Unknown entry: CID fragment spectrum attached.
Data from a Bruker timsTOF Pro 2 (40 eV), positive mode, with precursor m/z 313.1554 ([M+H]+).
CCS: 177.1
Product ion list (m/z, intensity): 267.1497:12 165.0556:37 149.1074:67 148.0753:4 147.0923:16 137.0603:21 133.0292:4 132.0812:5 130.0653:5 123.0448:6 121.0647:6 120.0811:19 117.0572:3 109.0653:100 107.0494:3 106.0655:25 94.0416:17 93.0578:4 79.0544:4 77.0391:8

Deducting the [M+H]+ adduct from the precursor gives 313.1554 - 1.0073 = 312.1481 Da.
Candidates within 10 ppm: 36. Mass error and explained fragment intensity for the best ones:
C11H20N8OS +0.1 ppm, 97%
C15H21FN2O4 -1.3 ppm, 100%
C18H20N2O3 +2.3 ppm, 100%
C12H21N6O2P +5.6 ppm, 90%
C15H24N2O3S -8.5 ppm, 97%
Candidate C18H20N2O3 preferred (+2.3 ppm, RDBE 10); candidates such as C15H21FN2O4 achieve the same coverage only with more heteroatom kinds.
Annotated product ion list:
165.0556 C9H9O3+, loss of C9H12N2
149.1074 C9H13N2+, loss of C9H8O3
137.0603 C8H9O2+, loss of C10H12N2O
109.0653 C7H9O+, loss of C11H12N2O2
106.0655 C7H8N+, loss of C11H13NO3
Explained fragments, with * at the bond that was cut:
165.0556 *C(C(=O)O)c1cccc(OC)c1
149.1074 *N1CCC(c2cccnc2)C1
137.0603 *c1cccc(C(*)C(=O)O)c1
109.0653 *c1cccc(OC)c1
Top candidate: 2-(3-methoxyphenyl)-2-[3-(pyridin-3-yl)pyrrolidin-1-yl]acetic acid, C18H20N2O3, SMILES OC(=O)C(c1cccc(OC)c1)N1CCC(c2cccnc2)C1
